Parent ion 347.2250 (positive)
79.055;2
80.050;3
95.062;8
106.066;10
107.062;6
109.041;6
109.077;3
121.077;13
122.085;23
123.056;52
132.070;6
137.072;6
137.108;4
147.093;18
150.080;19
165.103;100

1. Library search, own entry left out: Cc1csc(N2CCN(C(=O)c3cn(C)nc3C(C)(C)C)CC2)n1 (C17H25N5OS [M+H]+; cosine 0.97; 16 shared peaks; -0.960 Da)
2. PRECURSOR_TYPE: [M+H]+
3. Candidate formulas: C18H34O4S (-0.2 ppm), C19H27FN4O (+2.4 ppm), C20H36Cl2 (-4.9 ppm); 22 CHNOPSFCl formulas within 10 ppm
4. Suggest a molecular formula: C19H27FN4O
5. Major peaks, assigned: 165.103 C9H13N2O+; 150.080 C8H10N2O+; 123.056 C6H7N2O+; 109.041 C5H5N2O+
6. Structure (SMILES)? CN(C)C(CNC(=O)c1cn(C)nc1C(C)(C)C)c1ccc(F)cc1
7. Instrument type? Bruker timsTOF Pro 2
8. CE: 60 eV
9. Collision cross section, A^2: 189.9
